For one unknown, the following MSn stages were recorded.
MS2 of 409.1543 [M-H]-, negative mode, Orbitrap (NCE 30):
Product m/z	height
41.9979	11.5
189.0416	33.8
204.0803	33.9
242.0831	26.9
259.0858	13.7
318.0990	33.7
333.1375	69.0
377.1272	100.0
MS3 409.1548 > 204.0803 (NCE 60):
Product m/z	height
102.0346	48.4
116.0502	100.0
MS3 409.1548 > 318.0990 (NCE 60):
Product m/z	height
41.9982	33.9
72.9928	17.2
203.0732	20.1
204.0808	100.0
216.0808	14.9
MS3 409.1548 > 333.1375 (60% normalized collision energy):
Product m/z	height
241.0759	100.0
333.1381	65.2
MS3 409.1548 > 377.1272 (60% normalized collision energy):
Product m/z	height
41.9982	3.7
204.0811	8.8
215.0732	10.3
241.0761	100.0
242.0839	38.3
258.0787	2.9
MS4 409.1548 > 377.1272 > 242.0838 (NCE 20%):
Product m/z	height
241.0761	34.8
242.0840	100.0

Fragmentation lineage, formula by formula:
C26H21N2O3- -(C11H11NO3)-> C15H10N-
C26H21N2O3- -(C7H7)-> C19H14N2O3-
C26H21N2O3- -(CH4O)-> C25H17N2O2- -(C8H7O2)-> C17H10N2-
1. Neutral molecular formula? C26H22N2O3
2. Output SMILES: COC(=O)C(Cc1ccccc1)NC(=O)c1cc(-c2ccccc2)nc2ccccc12
